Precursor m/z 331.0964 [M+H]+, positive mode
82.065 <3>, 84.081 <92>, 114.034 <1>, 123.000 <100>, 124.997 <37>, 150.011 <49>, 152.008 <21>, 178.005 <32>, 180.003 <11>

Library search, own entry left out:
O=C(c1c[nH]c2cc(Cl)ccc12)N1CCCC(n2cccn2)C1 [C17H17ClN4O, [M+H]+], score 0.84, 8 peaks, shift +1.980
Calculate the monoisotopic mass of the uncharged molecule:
330.0884
Candidate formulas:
C16H15ClN4O2 (+2.3 ppm), C10H17ClF2N4O4 (-4.6 ppm), C14H19FN2O2S2 (+5.8 ppm), C12H19N4O3PS (-7.3 ppm), C13H16ClF5N2 (-9.4 ppm); 84 CHNOPSFCl formulas within 10 ppm
Write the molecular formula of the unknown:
C16H15ClN4O2
Top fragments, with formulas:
178.005 C9H5ClNO+, 150.011 C8H5ClN+, 84.081 C5H10N+
Key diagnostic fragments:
84.081 = tetrahydropyridinium (piperidine type)
Resolved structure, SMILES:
O=C(c1cc2cc(Cl)ccc2[nH]1)N1CCCCC1c1ncon1
Which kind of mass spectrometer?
Bruker timsTOF Pro 2
Energy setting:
60 eV
Collision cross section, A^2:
175.0
